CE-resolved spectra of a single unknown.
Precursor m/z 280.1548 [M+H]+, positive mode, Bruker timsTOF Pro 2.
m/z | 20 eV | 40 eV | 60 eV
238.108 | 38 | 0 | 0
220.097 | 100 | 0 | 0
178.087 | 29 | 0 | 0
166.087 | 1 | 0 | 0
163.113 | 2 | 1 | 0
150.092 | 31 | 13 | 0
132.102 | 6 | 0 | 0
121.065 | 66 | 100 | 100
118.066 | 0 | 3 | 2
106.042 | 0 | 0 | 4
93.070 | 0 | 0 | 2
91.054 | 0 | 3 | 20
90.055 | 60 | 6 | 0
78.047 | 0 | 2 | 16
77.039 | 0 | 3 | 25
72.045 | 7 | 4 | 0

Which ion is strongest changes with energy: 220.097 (C12H14NO3+) at the low end, 121.065 (C8H9O+) at the high end.
Question: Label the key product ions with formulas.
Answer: 238.108 C12H16NO4+, 220.097 C12H14NO3+, 178.087 C10H12NO2+, 150.092 C9H12NO+, 121.065 C8H9O+, 91.054 C7H7+, 90.055 C3H8NO2+, 78.047 C6H6+
Question: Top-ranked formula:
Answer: C15H21NO4
Question: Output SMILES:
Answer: COc1ccc(CC(=O)NCCC(=O)OC(C)C)cc1
